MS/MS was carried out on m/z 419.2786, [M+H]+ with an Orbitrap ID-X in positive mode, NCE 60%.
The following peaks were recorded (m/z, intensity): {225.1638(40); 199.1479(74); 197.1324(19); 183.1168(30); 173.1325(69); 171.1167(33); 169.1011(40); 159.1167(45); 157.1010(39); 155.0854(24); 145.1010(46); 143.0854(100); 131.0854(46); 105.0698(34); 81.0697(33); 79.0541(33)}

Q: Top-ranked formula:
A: C25H38O5
Q: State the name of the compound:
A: simvastatin
Q: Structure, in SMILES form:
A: CCC(C)(C)C(=O)OC1CC(C)C=C2C=CC(C)C(CCC3CC(O)CC(=O)O3)C21
Q: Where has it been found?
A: Neosartorya udagawae, Aspergillus udagawae
